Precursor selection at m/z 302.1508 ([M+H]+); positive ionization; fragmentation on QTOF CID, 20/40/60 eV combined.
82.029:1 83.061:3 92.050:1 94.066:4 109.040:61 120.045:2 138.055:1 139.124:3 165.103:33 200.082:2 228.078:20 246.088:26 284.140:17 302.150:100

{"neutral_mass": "301.1426", "formula": "C16H19N3O3", "precursor_ion": "C16H20N3O3+", "neutral_losses": "H2O (water) to 284.140, C4H8 (butene) to 246.088", "smiles": "Cc1c(C(=O)Nc2cccc(C(=O)O)c2)cnn1CC(C)C"}
